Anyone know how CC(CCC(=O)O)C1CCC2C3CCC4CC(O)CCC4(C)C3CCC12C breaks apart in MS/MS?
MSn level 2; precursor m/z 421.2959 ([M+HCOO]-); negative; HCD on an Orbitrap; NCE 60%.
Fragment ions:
           n     Peak m/z    rel. int.
--------------------------------------
           1      375.289          100
           2       44.998           37
           3      106.042            7
           4      119.050            3
           5      121.029            3
           6      247.205            3
           7      245.190            3
           8      203.143            2
